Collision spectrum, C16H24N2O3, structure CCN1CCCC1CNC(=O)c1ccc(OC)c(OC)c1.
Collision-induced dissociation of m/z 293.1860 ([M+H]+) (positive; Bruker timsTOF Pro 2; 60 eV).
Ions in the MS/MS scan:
77.040[100]
79.055[26]
84.081[27]
92.026[25]
94.042[59]
107.013[30]
109.066[28]
112.113[28]
121.029[43]
122.037[65]
137.061[53]
165.055[63]
CCS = 172.3
